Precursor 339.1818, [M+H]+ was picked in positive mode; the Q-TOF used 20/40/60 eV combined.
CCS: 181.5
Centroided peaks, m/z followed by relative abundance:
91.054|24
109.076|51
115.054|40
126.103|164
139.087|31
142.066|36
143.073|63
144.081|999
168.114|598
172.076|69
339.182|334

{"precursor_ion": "C19H23N4O2+", "formula": "C19H22N4O2", "smiles": "c12cccc(C)c1[nH]cc2CC(=O)N1CCCC(c2noc(C)n2)C1"}
